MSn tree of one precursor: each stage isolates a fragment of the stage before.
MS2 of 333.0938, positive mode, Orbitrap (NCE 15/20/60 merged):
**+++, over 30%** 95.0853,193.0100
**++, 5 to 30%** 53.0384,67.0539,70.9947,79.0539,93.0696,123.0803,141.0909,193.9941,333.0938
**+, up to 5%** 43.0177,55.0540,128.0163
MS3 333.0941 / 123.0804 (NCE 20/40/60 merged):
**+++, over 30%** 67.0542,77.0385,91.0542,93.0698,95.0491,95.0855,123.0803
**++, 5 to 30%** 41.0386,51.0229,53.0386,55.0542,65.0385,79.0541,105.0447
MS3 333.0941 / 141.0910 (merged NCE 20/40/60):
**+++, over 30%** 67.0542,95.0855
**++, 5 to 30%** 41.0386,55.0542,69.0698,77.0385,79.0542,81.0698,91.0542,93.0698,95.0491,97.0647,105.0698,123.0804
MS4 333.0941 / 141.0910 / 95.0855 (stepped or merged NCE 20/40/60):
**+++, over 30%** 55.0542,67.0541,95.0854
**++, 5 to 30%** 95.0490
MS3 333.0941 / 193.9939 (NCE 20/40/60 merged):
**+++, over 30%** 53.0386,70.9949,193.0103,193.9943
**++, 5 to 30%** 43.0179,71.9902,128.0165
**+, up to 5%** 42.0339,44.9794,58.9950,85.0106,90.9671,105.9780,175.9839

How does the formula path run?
C13H21N2O4S2+, minus C5H10N2O3S2 gives C8H11O+
C13H21N2O4S2+, minus C5H8N2O2S2 gives C8H13O2+, minus CH2O2 gives C7H11+
{"adduct": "[M+H]+", "formula": "C13H20N2O4S2", "smiles": "Cc1nc(S(=O)(=O)NC(=O)CCC2CCOCC2)sc1C"}
